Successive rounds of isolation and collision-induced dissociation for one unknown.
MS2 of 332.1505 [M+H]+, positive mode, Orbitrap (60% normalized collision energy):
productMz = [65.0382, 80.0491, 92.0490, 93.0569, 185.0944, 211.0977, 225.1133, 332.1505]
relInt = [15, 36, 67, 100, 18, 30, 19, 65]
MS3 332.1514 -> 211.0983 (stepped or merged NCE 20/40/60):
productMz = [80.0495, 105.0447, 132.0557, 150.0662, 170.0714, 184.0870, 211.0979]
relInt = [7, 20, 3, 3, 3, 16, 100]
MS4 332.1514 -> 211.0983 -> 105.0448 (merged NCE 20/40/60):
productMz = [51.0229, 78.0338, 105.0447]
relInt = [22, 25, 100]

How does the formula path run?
C19H18N5O+ -(C7H7NO)-> C12H11N4+ -(C6H6N2)-> C6H5N2+
FORMULA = C19H17N5O
NAME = 4-METHYL-2-(PYRIDIN-3-YL)-8-[(PYRIDIN-4-YL)METHYL]-5H,6H,7H,8H-PYRIDO[2,3-D]PYRIMIDIN-7-ONE
SMILES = Cc1nc(-c2cccnc2)nc2c1CCC(=O)N2Cc1ccncc1
